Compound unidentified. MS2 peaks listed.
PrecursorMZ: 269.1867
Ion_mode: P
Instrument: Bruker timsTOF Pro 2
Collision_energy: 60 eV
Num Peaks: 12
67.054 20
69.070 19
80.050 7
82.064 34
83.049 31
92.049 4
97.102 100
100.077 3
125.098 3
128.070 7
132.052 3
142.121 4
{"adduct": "[M+H]+", "formula": "C14H24N2O3", "smiles": "C(C)C1(C(=O)NCC2CCC(C(N)=O)O2)CCCC1", "name": "5-{[(1-ethylcyclopentyl)formamido]methyl}oxolane-2-carboxamide"}
